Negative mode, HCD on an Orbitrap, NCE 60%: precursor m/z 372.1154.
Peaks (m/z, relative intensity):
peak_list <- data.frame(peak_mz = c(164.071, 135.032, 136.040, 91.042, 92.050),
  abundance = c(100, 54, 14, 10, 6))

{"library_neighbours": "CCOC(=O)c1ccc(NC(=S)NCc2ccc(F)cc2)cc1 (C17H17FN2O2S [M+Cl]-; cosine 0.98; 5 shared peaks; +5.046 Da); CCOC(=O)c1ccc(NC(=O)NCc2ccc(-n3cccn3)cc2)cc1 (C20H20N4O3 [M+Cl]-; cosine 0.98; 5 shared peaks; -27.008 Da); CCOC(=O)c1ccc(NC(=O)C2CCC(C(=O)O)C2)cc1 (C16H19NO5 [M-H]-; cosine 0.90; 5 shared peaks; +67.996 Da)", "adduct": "[M+Cl]-", "candidate_formulas": "C16H23N3O3S (0.0 ppm), C14H17F2N7O (-0.8 ppm), C17H16FN7 (+2.6 ppm), C9H20FN9O2S (+4.5 ppm); 23 CHNOPSFCl formulas within 5 ppm", "formula": "C16H23N3O3S", "fragments": "136.040 C7H6NO2-; 92.050 C6H6N-; 91.042 C6H5N-", "smiles": "C(=S)(NCCN1CCOCC1)Nc1ccc(C(=O)OCC)cc1"}
